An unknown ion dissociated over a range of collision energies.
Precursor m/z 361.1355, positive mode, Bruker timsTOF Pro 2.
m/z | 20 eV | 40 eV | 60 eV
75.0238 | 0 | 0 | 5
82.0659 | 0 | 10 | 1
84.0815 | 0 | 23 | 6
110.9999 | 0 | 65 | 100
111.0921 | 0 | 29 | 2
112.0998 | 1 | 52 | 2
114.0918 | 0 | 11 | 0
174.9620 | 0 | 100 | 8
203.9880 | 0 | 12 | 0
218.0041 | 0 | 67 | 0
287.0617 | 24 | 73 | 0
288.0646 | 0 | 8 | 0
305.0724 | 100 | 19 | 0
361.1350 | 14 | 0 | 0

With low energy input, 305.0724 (C12H18ClN2O3S+) is the prominent product ion; with high energy input, 110.9999 (C6H4Cl+) is.
1. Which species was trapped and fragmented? [M+H]+
2. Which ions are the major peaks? 305.0724 C12H18ClN2O3S+, 287.0617 C12H16ClN2O2S+, 218.0041 C8H9ClNO2S+, 203.9880 C7H7ClNO2S+, 174.9620 C6H4ClO2S+, 114.0918 C6H12NO+, 112.0998 C6H12N2+, 111.0921 C6H11N2+
3. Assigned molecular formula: C16H25ClN2O3S
4. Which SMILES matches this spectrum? CC1(C)CC(NCCNS(=O)(=O)c2cccc(Cl)c2)C(C)(C)O1
